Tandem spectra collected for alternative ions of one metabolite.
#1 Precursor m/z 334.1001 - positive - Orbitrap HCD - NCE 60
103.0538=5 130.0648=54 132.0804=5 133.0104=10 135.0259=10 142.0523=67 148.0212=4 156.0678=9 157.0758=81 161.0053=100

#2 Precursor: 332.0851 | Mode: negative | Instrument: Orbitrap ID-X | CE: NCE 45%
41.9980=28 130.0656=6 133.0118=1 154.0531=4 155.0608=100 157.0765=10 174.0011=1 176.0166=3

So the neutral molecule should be 333.0928 from 334.1001 as [M+H]+, 333.0924 from 332.0851 as [M-H]-.
Question: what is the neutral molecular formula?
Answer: C19H15N3OS
Question: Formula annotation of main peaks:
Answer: from the [M+H]+ precursor, 161.0053 C9H5OS+, 157.0758 C10H9N2+, 142.0523 C9H6N2+, 133.0104 C8H5S+, 130.0648 C9H8N+
Question: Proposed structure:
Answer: c1ccc2[nH]c(C)c(C=NNC(=O)c3csc4ccccc34)c2c1
